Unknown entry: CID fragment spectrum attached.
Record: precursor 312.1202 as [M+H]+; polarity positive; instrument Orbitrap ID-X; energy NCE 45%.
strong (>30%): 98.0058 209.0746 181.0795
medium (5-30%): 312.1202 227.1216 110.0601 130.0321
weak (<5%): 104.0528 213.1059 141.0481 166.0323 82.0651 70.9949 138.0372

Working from [M+H]+: M = 312.1202 - 1.0073 = 311.1129 Da.
Considering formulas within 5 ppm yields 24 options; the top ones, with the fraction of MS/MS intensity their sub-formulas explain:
C14H21N3OS2 +1.0 ppm, 100%
C13H23ClFNO2S +2.3 ppm, 98%
C11H22FN3O2S2 -2.6 ppm, 60%
C9H16F3N7S -3.5 ppm, 65%
C11H19F2N3O3S +4.5 ppm, 76%
Result: C14H21N3OS2 explains the most MS/MS signal at +1.0 ppm, RDBE 6.
Major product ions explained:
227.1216 C11H19N2OS+, loss of C3H3NS
209.0746 C10H13N2OS+, loss of C4H9NS
181.0795 C9H13N2S+, loss of C5H9NOS
130.0321 C5H8NOS+, loss of C9H14N2S
110.0601 C6H8NO+, loss of C8H14N2S2
104.0528 C4H10NS+, loss of C10H12N2OS
98.0058 C4H4NS+, loss of C10H18N2OS
Substructures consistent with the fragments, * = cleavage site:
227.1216 *CN1CCCC(C(=O)N2CCSCC2)C1
209.0746 *C(=O)C1CCCN(Cc2cncs2)C1
181.0795 *C1CCCN(Cc2cncs2)C1
130.0321 *C(=O)N1CCSCC1
Confirmed: O=C(C1CCCN(Cc2cncs2)C1)N1CCSCC1 (C14H21N3OS2).
